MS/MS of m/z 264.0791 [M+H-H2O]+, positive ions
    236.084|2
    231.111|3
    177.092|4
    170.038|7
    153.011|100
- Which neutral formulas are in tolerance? C14H16ClNO3 (+1.8 ppm), C10H9F2N7O (-4.5 ppm), C10H14F3N3OS (+5.1 ppm), C12H12F5NO (-5.4 ppm), C9H13F6NO2 (-9.5 ppm); 32 CHNOPSFCl formulas within 10 ppm
- Elemental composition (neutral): C14H16ClNO3
- What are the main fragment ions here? 170.038 C8H9ClNO+; 153.011 C8H6ClO+
- Elucidated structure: Cc1c(Cl)cccc1C(=O)NCC1(C(=O)O)CCC1
- MS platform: Bruker timsTOF Pro 2
- CE: 20 eV
- Collision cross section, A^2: 163.3
